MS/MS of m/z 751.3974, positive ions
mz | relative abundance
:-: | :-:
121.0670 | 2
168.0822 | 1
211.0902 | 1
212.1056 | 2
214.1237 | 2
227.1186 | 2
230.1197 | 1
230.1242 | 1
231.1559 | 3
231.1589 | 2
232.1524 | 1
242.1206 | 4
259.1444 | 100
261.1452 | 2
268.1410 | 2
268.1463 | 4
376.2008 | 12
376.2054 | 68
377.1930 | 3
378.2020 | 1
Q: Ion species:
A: [2M+H]+
Q: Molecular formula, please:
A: C23H25N3O2
Q: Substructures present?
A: amide, methoxy, secondary amine, benzene ring, indole, pyrrolidine
Q: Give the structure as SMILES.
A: COc1ccc(C(CNC(=O)C23CC(CN2)C3)c2c[nH]c3ccccc23)cc1
Q: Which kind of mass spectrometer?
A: Bruker timsTOF Pro 2
Q: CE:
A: 40 eV
Q: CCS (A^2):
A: 276.9
